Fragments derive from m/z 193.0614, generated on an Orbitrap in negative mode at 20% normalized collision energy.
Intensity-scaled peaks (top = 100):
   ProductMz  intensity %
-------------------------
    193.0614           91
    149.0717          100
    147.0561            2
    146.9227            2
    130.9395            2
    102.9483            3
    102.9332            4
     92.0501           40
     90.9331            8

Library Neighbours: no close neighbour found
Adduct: [M-H]-
Neutral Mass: 194.0691
Candidate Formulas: C7H12F2N2S (-1.3 ppm), C9H10N2O3 (-2.4 ppm)
Formula: C9H10N2O3
Class: Benzene and substituted derivatives / Benzoic acids and derivatives
Np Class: Amino acids and Peptides > Small peptides
Smiles: Nc1ccc(C(=O)NCC(=O)O)cc1
Name: 4-Aminohippuric acid
Reported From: Daphnia magna
